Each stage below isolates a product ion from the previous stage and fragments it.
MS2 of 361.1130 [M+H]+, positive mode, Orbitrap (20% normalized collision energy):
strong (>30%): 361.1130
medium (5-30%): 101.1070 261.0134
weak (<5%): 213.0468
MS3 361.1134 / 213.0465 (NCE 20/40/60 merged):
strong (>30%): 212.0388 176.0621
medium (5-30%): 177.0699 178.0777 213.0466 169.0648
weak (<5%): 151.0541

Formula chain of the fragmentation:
C19H22ClN2OS+, minus C5H12N2OS gives C14H10Cl+
- Neutral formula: C19H21ClN2OS
- Structure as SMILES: CN1CCN(C2Cc3ccccc3[S+]([O-])c3ccc(Cl)cc32)CC1
